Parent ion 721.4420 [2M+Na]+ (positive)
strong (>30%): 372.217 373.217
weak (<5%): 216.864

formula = C20H31NO4
precursor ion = C40H62N2NaO8+
groups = alcohol; methoxy; tertiary amine; benzene ring; morpholine
smiles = COc1cccc(COCC(O)CN2CCOC3(CCCCC3)C2)c1
instrument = Bruker timsTOF Pro 2
collision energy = 60 eV
ccs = 265.6
